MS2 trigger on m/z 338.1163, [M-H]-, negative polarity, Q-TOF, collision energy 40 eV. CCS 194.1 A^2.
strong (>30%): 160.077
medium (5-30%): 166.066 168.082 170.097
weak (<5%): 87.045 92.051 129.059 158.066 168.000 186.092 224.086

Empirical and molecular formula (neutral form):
C17H22ClNO4
Structure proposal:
O=C(O)c1ccc(Cl)c(CN2CCC(OC3CCOC3)CC2)c1
